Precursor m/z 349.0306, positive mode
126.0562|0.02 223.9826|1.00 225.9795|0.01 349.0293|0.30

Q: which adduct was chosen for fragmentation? [M+H]+. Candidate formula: C14H13BrN4O2. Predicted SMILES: C1(=O)C(C(=O)Nc2ccc3cc(Br)cnc3n2)CCN1C. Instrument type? Bruker timsTOF Pro 2. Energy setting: 20 eV.
